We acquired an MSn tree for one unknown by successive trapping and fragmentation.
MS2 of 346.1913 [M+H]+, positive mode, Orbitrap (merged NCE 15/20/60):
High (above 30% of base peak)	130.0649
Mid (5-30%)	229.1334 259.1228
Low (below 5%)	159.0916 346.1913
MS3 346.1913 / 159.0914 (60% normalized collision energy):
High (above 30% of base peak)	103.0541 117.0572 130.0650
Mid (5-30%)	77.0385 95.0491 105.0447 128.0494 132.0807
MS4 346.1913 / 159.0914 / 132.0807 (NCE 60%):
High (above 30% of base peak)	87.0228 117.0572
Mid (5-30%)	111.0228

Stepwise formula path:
C22H24N3O+, minus C12H13NO gives C10H11N2+, minus CHN gives C9H10N+
Formula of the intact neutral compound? C22H23N3O
Resolved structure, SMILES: CCCC(=O)N(Cc1cccc2[nH]ccc12)Cc1cccc2[nH]ccc12
